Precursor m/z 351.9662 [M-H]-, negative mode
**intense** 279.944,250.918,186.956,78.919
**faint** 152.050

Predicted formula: C11H13BrFNO4S
So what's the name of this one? 2-(N-methyl-5-bromo-4-fluoro-2-methylbenzenesulfonamido)propanoic acid
Connectivity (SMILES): Cc1cc(F)c(Br)cc1S(=O)(=O)N(C)C(C)C(=O)O
Instrument: Bruker timsTOF Pro 2
Energy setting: 40 eV
Collision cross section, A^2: 164.1
